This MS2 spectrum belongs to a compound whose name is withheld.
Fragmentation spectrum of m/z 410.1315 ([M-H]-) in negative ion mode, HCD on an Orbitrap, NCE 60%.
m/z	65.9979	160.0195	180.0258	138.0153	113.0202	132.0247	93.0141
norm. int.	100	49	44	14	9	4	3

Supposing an [M-H]- ion, M works out to 410.1315 + 1.0073 = 411.1388 Da.
Exam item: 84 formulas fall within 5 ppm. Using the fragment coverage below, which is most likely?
C12H17F4N9O3 -0.7 ppm, 100%
C17H19F6N3O2 +1.5 ppm, 100%
C22H19F2N3O3 -1.6 ppm, 100%
Both C22H19F2N3O3 and C12H17F4N9O3 annotate the same product ions, yet the formula is C22H19F2N3O3 (-1.6 ppm, RDBE 14).
Top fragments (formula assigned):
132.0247 C8H3FN-, loss of C14H15FN2O3
113.0202 C6H3F2-, loss of C16H15N3O3
93.0141 C6H2F-, loss of C16H16FN3O3
65.9979 C3NO-, loss of C19H18F2N2O2
Fragmentation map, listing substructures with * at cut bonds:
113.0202 *c1ccc(F)cc1F
65.9979 *c1cc(*)on1
These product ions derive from C1(=O)CC(C(=O)NCc2cc(-c3ccc(F)cc3F)on2)CN1c1ccc(C)cc1, molecular formula C22H19F2N3O3.
